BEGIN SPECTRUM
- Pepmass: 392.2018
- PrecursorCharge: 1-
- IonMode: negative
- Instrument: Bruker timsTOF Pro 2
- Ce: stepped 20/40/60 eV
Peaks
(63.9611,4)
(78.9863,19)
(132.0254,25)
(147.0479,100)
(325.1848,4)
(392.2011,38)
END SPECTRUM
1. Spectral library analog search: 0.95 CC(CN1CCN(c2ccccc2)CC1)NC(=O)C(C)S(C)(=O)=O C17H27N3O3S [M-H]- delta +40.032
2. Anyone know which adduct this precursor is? [M-H]-
3. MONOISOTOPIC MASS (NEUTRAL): 393.2086
4. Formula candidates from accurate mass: C20H31N3O3S (+1.2 ppm), C15H32ClN7OS (+3.4 ppm), C10H26F3N9O4 (+7.9 ppm), C17H27N7O4 (-8.6 ppm); 59 CHNOPSFCl formulas within 10 ppm
5. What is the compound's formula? C20H31N3O3S
6. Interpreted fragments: 147.0479 C6H11O2S-, 78.9863 CH3O2S-, 63.9611 O2S-
7. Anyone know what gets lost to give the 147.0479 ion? C14H19N3O
8. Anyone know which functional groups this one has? amide; sulfone; tertiary amine; aniline nitrogen; benzene ring; piperazine
9. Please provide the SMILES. CC(CNC(=O)CC1(CS(C)(=O)=O)CC1)N1CCN(c2ccccc2)CC1
